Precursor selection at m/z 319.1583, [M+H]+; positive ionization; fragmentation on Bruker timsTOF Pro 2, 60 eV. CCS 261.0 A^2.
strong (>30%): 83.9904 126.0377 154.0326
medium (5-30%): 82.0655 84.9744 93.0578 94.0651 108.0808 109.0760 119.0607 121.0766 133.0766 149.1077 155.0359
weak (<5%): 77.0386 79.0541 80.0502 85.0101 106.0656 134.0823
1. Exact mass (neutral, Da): 318.1514
2. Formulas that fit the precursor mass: C16H22N4OS (-1.3 ppm), C12H24F2O7 (+6.3 ppm), C13H23ClF4N2 (+7.7 ppm), C11H19F5N4O (+9.8 ppm); 35 CHNOPSFCl formulas within 10 ppm
3. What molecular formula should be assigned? C16H22N4OS
4. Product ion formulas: 154.0326 C7H8NOS+, 133.0766 C8H9N2+, 126.0377 C6H8NS+, 93.0578 C6H7N+, 83.9904 C3H2NS+
5. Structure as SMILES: Cc1nn(C)cc1C1CCCN1C(=O)c1csc(C(C)C)n1
